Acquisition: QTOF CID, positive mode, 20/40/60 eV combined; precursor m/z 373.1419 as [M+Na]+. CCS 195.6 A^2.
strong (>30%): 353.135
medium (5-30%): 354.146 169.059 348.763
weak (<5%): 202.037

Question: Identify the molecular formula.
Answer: C20H19FN4O
Question: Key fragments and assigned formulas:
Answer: 353.135 C20H18N4NaO+; 169.059 C8H8N3Na+
Question: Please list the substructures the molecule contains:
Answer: amide, benzene ring, pyridine, pyrrolidine, pyrazole
Question: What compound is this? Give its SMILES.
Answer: Cc1ccccc1C1(F)CCN(C(=O)c2cc(-n3cccn3)ccn2)C1
